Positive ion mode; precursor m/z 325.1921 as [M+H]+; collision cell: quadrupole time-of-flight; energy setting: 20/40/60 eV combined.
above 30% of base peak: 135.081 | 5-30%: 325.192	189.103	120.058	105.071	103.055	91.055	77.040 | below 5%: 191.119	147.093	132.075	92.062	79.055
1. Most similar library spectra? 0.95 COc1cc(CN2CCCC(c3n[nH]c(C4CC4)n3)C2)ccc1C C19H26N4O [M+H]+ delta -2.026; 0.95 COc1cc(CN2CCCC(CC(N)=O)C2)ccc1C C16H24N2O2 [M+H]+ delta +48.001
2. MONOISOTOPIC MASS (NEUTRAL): 324.1838
3. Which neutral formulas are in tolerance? C14H30Cl2N4 (+0.2 ppm), C17H25FN2O3 (-0.3 ppm), C11H26FN6O2P (+2.9 ppm), C20H24N2O2 (+3.2 ppm); 27 CHNOPSFCl formulas within 10 ppm
4. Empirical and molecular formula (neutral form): C20H24N2O2
5. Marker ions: 91.055 = benzyl/tropylium, 77.040 = phenyl
6. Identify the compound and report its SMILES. COc1cc(CN2CCc3c(cccc3NC(C)=O)C2)ccc1C
